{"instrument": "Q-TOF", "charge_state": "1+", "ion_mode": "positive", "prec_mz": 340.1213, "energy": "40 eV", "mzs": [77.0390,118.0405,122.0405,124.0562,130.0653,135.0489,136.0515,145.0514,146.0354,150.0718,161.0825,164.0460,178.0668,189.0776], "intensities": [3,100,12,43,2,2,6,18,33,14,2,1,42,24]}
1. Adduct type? [M+H]+
2. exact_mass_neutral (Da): 339.1132
3. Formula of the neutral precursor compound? C17H14FN5O2
4. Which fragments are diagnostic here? 77.0390 = phenyl
5. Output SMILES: c1cc2nc[nH]c2nc1C(=O)NC1CCN(c2ccccc2F)C1=O
